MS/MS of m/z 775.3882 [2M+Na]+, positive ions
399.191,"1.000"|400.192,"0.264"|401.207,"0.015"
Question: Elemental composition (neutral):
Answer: C21H24N6O
Question: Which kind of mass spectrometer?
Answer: Bruker timsTOF Pro 2
Question: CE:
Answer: 40 eV
Question: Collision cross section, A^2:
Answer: 274.3
